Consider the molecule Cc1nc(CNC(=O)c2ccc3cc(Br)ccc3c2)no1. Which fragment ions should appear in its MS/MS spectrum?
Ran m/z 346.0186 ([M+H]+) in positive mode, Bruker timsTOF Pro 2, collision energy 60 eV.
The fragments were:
strong (>30%): 126.047
medium (5-30%): 204.965 232.967
Ion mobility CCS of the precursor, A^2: 173.5
